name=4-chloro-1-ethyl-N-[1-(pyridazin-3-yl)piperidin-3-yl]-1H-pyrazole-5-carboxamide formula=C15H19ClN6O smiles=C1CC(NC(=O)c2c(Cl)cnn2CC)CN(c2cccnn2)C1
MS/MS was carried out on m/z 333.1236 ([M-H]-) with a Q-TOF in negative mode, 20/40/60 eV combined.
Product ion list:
- big peaks: 100.9918 [C3H2ClN2-] 129.0222 [C5H6ClN2-] 333.1244 [C15H18ClN6O-]
- mid-size peaks: 102.0121 72.9731 203.0938 [C10H11N4O-] 73.9808
CCS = 177.6
